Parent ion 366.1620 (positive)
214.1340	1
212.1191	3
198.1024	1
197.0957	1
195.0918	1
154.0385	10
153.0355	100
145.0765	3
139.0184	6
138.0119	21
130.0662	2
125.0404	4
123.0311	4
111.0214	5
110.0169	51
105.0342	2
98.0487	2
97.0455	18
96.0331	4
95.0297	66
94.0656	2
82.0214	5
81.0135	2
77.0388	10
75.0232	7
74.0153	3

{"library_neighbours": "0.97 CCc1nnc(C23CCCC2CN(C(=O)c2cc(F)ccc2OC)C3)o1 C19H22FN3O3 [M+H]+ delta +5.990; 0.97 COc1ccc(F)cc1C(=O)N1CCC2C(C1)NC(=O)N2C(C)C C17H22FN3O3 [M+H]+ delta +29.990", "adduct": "[M+H]+", "neutral_mass": "365.1540", "formula": "C21H20FN3O2", "fragments": "153.0355 C8H6FO2+, 97.0455 C6H6F+, 95.0297 C6H4F+", "smiles": "O(C)c1ccc(F)cc1C(=O)Nc1c(C)c(C2CC2)nn1-c1ccccc1", "name": "N-(3-cyclopropyl-4-methyl-1-phenyl-1H-pyrazol-5-yl)-5-fluoro-2-methoxybenzamide", "instrument": "Bruker timsTOF Pro 2", "collision_energy": "60 eV", "ccs": "188.9"}
